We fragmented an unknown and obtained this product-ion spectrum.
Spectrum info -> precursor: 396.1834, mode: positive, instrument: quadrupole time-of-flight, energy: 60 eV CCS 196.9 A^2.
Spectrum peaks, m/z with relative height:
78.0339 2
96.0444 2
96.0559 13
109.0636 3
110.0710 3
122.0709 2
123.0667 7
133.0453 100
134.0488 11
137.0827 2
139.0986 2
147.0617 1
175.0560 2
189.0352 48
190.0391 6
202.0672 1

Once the [M+H]+ adduct is accounted for, M = 396.1834 - 1.0073 = 395.1761 Da.
formula_candidates=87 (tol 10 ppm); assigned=C21H22FN5O2; error=+0.9 ppm; rdbe=13
Proposed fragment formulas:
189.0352 C11H6FO2+, loss of C10H17N5
133.0453 C9H6F+, loss of C12H17N5O2
123.0667 C5H7N4+, loss of C16H16FNO2
96.0559 C4H6N3+, loss of C17H17FN2O2
Q: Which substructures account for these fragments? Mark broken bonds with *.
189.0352 *C(=O)c1ccc(-c2ccc(F)cc2)o1
123.0667 *N(*)Cc1nccc(N)n1
96.0559 *c1nccc(N)n1
It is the C21H22FN5O2 compound drawn as CN(Cc1nccc(N)n1)C1CCN(C(=O)c2ccc(-c3ccc(F)cc3)o2)C1.
